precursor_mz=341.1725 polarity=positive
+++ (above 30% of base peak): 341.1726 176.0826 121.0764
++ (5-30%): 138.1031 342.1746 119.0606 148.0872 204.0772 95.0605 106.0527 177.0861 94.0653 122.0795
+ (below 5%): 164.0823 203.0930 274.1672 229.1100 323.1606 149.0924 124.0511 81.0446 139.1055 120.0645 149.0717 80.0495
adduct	[M+H]+
neutral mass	340.1648
formula	C17H20N6O2
smiles	O=C(Cc1c(C)nc2cc(=O)[nH]n2c1C)NC1CC(c2ncc[nH]2)C1
instrument	Bruker timsTOF Pro 2
collision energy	stepped 20/40/60 eV
ccs	190.2
